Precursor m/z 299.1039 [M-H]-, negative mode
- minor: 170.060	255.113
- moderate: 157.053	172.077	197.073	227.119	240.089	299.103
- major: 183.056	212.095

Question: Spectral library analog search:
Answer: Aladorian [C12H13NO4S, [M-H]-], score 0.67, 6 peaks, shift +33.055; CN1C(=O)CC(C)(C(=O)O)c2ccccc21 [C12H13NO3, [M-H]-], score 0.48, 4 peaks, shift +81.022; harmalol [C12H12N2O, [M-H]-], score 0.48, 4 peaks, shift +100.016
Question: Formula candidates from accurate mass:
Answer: C16H16N2O4 (+0.6 ppm), C9H16N8O2S (-1.7 ppm), C10H22Cl2N4O2 (-2.7 ppm); 43 CHNOPSFCl formulas within 10 ppm
Question: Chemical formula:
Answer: C16H16N2O4
Question: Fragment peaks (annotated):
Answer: 227.119 C14H15N2O-, 183.056 C11H7N2O-, 157.053 C10H7NO-
Question: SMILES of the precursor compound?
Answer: N(CC(=O)O)(C(=O)c1ccc2cc(OC)ccc2n1)C1CC1
Question: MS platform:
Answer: Bruker timsTOF Pro 2
Question: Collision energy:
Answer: 20 eV
Question: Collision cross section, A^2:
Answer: 187.3
